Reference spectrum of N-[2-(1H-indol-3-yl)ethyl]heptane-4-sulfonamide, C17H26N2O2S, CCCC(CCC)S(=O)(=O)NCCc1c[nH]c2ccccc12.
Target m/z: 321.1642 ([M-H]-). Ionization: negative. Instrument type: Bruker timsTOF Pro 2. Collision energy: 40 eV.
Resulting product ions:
# high, above 30% of base peak
178.090 79.980 78.972
# mid, 5-30%
159.094
